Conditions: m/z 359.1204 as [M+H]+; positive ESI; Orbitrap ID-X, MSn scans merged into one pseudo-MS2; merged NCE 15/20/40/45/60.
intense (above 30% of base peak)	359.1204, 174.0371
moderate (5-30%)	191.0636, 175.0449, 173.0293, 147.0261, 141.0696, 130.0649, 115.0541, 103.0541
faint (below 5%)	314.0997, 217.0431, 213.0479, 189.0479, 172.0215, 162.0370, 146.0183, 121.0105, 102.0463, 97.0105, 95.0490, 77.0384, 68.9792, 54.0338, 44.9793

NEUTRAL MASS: 358.1140
CANDIDATE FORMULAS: C16H20ClF5O (+2.3 ppm), C22H18N2OS (-2.4 ppm), C22H15FN2O2 (+3.8 ppm); 50 CHNOPSFCl formulas within 5 ppm
FORMULA: C22H18N2OS
SMILES: c1cccc2cccc(CC(=O)NCc3cncc(-c4ccsc4)c3)c12
